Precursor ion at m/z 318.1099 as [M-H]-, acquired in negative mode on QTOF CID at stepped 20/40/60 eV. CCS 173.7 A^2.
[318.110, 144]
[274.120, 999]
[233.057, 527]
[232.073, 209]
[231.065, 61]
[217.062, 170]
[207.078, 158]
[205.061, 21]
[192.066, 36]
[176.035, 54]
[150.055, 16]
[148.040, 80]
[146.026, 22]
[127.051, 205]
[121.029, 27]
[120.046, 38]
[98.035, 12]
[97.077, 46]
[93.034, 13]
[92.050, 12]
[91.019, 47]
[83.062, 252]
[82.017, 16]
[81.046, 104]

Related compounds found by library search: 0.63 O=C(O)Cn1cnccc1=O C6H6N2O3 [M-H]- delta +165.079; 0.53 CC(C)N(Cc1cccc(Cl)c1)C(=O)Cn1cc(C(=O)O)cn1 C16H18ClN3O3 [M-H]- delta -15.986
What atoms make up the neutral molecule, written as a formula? C15H17N3O5
MS2 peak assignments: 274.120 C14H16N3O3-; 232.073 C11H10N3O3-; 176.035 C9H6NO3-; 148.040 C8H6NO2-; 127.051 C5H7N2O2-; 91.019 C6H3O-; 83.062 C4H7N2-; 81.046 C4H5N2-
Key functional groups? amide, benzene ring
Structure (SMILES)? CC(C)c1noc(=O)n1CC(=O)NCc1ccc2c(c1)OCO2
